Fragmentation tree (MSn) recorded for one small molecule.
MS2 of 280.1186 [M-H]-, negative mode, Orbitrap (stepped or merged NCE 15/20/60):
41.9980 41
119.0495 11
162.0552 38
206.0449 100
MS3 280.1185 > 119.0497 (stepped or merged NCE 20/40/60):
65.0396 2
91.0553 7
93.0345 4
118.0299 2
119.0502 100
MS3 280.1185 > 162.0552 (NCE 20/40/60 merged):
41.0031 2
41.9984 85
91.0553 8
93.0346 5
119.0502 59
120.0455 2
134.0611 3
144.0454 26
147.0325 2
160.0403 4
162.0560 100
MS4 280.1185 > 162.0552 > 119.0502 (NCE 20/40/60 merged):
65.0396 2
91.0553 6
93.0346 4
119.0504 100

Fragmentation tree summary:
C14H18NO5- -(C6H11NO4)-> C8H7O-
C14H18NO5- -(C5H10O3)-> C9H8NO2- -(CHNO)-> C8H7O-
- MolecularFormula: C14H19NO5
- Can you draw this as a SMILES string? CC(C)(C)OC(=O)NC(CC(=O)O)c1cccc(O)c1
